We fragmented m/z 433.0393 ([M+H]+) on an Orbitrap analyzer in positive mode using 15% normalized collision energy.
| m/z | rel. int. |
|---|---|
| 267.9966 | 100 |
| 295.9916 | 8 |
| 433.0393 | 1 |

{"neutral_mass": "432.0321", "formula": "C19H17BrN2O5", "fragments": "295.9916 C12H11BrNO3+, 267.9966 C11H11BrNO2+", "rdbe": "12", "smiles": "COC(=O)N1CCc2ccc(Br)cc2C1C(=O)Nc1ccc2c(c1)OCO2"}
